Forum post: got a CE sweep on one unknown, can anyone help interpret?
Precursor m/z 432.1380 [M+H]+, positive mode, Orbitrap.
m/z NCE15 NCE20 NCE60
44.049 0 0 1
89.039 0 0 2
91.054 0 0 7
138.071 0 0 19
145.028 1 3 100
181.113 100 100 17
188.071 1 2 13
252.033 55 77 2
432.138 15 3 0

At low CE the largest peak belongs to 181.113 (C10H14FN2+); by high CE, 145.028 (C9H5O2+) is largest.
{"fragments": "252.033 C11H10NO4S+, 188.071 C11H10NO2+, 181.113 C10H14FN2+, 145.028 C9H5O2+, 138.071 C8H9FN+", "formula": "C21H22FN3O4S", "smiles": "O=C(NCCS(=O)(=O)N1CCN(c2ccccc2F)CC1)c1cc2ccccc2o1"}
